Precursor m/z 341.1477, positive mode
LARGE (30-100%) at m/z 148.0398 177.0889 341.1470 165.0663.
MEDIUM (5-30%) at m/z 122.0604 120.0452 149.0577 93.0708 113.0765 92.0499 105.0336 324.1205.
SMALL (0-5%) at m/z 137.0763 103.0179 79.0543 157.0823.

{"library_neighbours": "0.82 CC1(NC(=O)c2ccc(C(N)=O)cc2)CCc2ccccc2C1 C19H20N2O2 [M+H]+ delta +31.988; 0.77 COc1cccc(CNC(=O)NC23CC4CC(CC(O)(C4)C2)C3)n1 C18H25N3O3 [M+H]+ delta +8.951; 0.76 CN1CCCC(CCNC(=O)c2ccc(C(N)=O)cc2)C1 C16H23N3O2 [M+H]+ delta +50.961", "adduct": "[M+H]+", "formula": "C17H19F3N2O2", "precursor_ion": "C17H20F3N2O2+", "fragments": "177.0889 C9H12F3+; 165.0663 C8H9N2O2+; 148.0398 C8H6NO2+", "diagnostic_ions": "105.0336 = benzoyl", "smiles": "NC(=O)c1cccc(C(=O)N2C3CCC2CC(CC(F)(F)F)C3)c1", "name": "3-[3-(2,2,2-trifluoroethyl)-8-azabicyclo[3.2.1]octane-8-carbonyl]benzamide", "instrument": "Bruker timsTOF Pro 2", "collision_energy": "40 eV", "ccs": "176.9"}
